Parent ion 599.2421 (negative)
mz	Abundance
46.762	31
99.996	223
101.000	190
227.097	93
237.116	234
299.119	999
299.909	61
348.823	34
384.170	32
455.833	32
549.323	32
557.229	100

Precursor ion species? [2M-H]-
What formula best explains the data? C14H21ClN2O3
Fragment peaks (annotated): 237.116 C13H18ClN2-, 99.996 C4H3ClN-
How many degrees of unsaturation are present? 5
Connectivity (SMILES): CCn1cc(Cl)cc1C(=O)N(CC(=O)O)CC(C)(C)C
Instrument: Bruker timsTOF Pro 2
Collision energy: 20/40/60 eV combined
CCS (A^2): 233.8
